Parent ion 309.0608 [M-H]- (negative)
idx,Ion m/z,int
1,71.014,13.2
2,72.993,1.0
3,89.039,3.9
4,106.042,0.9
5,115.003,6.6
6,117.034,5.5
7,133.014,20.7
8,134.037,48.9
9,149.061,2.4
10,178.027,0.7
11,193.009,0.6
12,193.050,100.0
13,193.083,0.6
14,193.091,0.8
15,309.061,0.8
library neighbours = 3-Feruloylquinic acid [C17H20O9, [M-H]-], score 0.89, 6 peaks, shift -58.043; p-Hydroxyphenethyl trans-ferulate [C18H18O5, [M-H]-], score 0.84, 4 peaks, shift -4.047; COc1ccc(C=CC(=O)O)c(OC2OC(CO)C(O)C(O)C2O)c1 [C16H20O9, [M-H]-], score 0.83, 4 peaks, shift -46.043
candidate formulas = C9H15ClN4O6 (+0.2 ppm), C15H13ClF2N2O (-1.2 ppm), C14H14O8 (-2.6 ppm), C10H19ClN4OS2 (-2.6 ppm), C11H20ClN2O2PS (+2.9 ppm); 31 CHNOPSFCl formulas within 5 ppm
formula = C14H14O8
neutral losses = C10H8O3 (a feruloyl unit) to 133.014
class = Phenylpropanoids and polyketides > Cinnamic acids and derivatives > Hydroxycinnamic acids and derivatives
np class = Shikimates and Phenylpropanoids > Phenylpropanoids (C6-C3)
smiles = c1cc(O)c(OC)cc1C=CC(=O)OC(CC(=O)O)C(=O)O
name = feruloyl malate
instrument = Orbitrap ID-X
collision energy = NCE 15/20/60 merged
